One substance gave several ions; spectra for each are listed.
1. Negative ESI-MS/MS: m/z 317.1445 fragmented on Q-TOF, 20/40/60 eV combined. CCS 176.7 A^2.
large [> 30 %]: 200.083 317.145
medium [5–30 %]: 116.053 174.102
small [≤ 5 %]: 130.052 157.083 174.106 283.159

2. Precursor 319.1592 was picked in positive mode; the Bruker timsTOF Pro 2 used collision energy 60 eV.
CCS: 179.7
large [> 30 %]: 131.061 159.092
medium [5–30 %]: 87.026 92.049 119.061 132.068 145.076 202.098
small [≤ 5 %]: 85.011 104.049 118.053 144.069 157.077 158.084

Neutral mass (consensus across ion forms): 318.1518 from 317.1445 as [M-H]-, 318.1519 from 319.1592 as [M+H]+
FORMULA: C16H22N4OS
FRAGMENTS: from the [M-H]- precursor, 116.053 C5H10NS-
SMILES: CN(C(=O)NCCCc1nc2ccccc2[nH]1)C1CCSC1
